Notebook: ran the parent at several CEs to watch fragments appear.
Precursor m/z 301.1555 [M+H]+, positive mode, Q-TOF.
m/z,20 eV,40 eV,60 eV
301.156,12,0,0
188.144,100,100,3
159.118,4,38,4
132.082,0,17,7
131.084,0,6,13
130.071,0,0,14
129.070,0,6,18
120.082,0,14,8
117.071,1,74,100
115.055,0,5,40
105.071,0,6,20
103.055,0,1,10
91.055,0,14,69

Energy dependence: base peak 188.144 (C13H18N+) at low CE -> 117.071 (C9H9+) at high CE.
Best-fit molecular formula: C17H20N2O3
Resolved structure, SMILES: CC1(C)CC(c2ccccc2)CN1Cc1nc(C(=O)O)co1
